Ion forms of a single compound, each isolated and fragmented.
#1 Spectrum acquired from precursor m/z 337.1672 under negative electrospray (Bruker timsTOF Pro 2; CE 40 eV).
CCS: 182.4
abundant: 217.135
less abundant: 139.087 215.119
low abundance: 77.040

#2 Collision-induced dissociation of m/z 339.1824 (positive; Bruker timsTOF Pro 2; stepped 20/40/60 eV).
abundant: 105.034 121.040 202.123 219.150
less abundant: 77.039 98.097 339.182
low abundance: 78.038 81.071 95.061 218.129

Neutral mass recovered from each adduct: 338.1745 from 337.1672 as [M-H]-; 338.1751 from 339.1824 as [M+H]+.
Question: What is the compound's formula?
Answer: C19H22N4O2
Question: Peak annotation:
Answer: from the [M+H]+ precursor, 219.150 C13H19N2O+; 202.123 C13H16NO+; 121.040 C6H5N2O+; 105.034 C7H5O+; 77.039 C6H5+
Question: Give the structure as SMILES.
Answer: O=C(NCC1CCCCN1C(=O)Nc1cccnc1)c1ccccc1
